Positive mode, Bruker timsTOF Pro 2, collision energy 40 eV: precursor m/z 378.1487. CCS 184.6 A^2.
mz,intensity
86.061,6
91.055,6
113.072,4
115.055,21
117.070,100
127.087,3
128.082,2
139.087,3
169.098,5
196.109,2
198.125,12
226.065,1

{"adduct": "[M+H]+", "formula": "C18H23N3O4S", "groups": "sulfonamide, benzene ring, morpholine", "smiles": "c1(C2CN(S(=O)(=O)C3Cc4ccccc4C3)CCO2)nnc(C(C)C)o1"}
